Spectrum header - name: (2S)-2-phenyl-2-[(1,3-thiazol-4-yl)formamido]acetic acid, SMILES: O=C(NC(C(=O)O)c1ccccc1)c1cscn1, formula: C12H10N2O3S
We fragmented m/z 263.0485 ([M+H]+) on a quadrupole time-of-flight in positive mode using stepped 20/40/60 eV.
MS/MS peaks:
77.038 | 14 C6H5+; 79.054 | 23 C6H7+; 83.990 | 20 C3H2NS+; 107.049 | 14 C7H7O+; 111.985 | 100 C4H2NOS+; 129.011 | 9 C4H5N2OS+; 135.044 | 19 C8H7O2+; 217.044 | 58 C11H9N2OS+
